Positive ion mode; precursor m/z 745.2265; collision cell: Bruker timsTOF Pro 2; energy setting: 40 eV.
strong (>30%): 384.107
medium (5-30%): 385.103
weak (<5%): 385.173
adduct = [2M+Na]+
formula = C19H15N5O3
fragments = 384.107 C19H15N5NaO3+
